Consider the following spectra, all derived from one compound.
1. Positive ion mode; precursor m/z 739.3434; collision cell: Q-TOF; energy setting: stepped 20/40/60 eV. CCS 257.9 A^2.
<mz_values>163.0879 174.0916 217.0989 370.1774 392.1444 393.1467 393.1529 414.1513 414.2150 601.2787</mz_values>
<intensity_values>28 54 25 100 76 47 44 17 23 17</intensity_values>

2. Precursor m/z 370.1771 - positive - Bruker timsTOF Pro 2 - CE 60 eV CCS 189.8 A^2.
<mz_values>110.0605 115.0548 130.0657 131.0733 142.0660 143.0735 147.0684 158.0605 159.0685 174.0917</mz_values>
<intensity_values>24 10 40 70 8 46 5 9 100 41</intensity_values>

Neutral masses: 369.1681 from 739.3434 as [2M+H]+, 369.1698 from 370.1771 as [M+H]+.
FORMULA: C20H23N3O4
FRAGMENTS: from the [M+H]+ precursor, 174.0917 C11H12NO+, 159.0685 C10H9NO+, 143.0735 C10H9N+, 131.0733 C9H9N+, 130.0657 C9H8N+
SMILES: c12cc(OC)ccc1[nH]cc2CCNC(=O)Nc1ccc(OCOC)cc1
